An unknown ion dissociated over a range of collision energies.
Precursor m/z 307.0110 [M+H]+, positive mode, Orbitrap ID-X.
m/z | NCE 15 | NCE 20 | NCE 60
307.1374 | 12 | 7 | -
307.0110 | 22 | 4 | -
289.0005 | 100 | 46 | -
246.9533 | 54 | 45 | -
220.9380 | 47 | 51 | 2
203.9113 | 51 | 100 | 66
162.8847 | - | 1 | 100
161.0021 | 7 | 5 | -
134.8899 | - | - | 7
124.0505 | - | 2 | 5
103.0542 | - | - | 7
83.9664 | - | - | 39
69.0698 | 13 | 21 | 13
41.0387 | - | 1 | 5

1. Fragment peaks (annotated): 289.0005 C10H14BrN2OS+; 246.9533 C7H8BrN2OS+; 220.9380 C5H6BrN2OS+; 203.9113 C5H3BrNOS+; 69.0698 C5H9+
2. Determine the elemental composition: C10H15BrN2O2S
3. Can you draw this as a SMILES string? Cc1nsc(Br)c1C(=O)NC(C)CC(C)O
